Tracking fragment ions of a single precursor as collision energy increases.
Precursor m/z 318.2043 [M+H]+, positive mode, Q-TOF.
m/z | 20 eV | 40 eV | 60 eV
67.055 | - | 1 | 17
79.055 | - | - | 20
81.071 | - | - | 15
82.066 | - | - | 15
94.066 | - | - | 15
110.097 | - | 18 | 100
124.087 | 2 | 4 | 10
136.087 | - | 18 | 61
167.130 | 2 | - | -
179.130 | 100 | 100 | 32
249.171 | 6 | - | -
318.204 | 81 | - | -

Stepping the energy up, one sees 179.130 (C9H15N4+) lose its lead to 110.097 (C7H12N+).
{"fragments": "179.130 C9H15N4+; 136.087 C7H10N3+; 124.087 C6H10N3+; 110.097 C7H12N+; 94.066 C6H8N+; 82.066 C5H8N+; 81.071 C6H9+; 79.055 C6H7+", "formula": "C15H23N7O", "smiles": "n1cncn1CC1CCCN(CC(=O)Nc2cc(C)nn2C)C1"}
